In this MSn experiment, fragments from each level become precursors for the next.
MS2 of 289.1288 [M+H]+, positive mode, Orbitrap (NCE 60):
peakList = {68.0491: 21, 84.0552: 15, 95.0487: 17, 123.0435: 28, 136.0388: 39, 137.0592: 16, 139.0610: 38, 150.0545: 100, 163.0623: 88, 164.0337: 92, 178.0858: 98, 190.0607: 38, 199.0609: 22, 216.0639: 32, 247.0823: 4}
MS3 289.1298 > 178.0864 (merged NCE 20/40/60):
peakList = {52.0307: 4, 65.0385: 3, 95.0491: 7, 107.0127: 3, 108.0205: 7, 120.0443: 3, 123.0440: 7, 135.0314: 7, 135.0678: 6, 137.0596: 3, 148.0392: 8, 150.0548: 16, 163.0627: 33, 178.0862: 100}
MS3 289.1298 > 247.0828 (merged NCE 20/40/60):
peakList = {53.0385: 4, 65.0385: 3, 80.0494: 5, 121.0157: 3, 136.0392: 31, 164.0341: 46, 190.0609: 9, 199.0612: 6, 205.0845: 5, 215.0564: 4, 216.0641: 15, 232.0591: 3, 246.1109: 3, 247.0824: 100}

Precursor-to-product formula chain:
C14H17N4O3+ -(C4H5N3O)-> C10H12NO2+
C14H17N4O3+ -(C3H6)-> C11H11N4O3+
Suggest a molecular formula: C14H16N4O3
Tentative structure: c12cc(OC)ccc1OC(C)CN2C(=O)c1cnnn1C
